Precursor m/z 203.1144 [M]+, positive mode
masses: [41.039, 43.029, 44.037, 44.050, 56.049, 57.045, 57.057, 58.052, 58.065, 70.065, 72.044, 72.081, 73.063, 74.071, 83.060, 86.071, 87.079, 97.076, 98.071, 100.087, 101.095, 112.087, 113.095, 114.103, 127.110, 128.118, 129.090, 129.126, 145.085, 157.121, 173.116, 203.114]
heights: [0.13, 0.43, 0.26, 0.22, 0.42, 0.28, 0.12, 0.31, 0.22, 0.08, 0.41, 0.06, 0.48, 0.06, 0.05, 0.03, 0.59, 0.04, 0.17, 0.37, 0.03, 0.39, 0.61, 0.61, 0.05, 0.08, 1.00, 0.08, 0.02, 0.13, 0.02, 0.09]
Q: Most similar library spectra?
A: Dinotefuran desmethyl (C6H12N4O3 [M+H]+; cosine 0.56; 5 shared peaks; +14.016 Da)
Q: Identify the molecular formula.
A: C7H15N4O3+
Q: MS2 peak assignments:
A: 129.090 C5H11N3O+, 114.103 C5H12N3+, 113.095 C5H11N3+, 87.079 C3H9N3+, 73.063 C2H7N3+
Q: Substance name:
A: (+)-Dinotefuran
Q: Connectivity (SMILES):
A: CN=C(NCC1CCOC1)N[N+](=O)O
Q: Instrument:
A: Orbitrap ID-X, MSn scans merged into one pseudo-MS2
Q: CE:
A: stepped or merged NCE 15/20/40/60
